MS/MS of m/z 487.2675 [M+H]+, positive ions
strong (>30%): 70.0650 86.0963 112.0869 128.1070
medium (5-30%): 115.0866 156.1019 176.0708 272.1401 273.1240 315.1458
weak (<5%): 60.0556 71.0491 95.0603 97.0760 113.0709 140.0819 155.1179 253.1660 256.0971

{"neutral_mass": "486.2591", "formula": "C24H34N6O5", "fragments": "128.1070 C7H14NO+; 86.0963 C5H12N+; 70.0650 C4H8N+", "name": "Ac-Leu-Arg-AMC", "smiles": "CC(=O)NC(CC(C)C)C(=O)NC(CCCN=C(N)N)C(=O)Nc1ccc2c(C)cc(=O)oc2c1", "instrument": "Orbitrap ID-X", "collision_energy": "45% (normalized)"}
